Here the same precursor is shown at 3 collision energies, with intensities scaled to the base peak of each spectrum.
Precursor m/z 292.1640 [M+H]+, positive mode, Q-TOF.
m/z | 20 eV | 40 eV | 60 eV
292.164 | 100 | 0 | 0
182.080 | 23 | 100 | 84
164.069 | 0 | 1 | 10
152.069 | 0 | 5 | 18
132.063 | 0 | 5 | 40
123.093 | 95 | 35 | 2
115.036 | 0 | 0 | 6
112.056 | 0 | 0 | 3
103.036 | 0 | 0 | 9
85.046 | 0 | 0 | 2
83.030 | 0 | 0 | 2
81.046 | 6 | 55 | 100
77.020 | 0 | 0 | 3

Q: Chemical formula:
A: C13H20F3N3O
Q: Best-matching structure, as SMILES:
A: CC(C)n1ccnc1CN1CCC(O)(C(F)(F)F)CC1
